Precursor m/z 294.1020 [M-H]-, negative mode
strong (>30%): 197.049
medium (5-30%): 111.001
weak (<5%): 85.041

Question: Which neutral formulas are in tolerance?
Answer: C14H18ClN3O2 (+1.8 ppm), C13H18N3O3P (+2.4 ppm), C8H18F4N3O2P (+6.8 ppm), C9H18FN5O3S (-7.3 ppm), C7H12F3N9O (-8.2 ppm); 31 CHNOPSFCl formulas within 10 ppm
Question: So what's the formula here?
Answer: C14H18ClN3O2
Question: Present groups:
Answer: amide; urea; benzene ring; aryl chloride
Question: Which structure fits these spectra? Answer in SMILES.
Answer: C(=O)(NCCNC(=O)c1ccc(Cl)cc1)NCC1CC1
Question: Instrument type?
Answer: Bruker timsTOF Pro 2
Question: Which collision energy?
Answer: 20/40/60 eV combined
Question: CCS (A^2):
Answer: 170.9
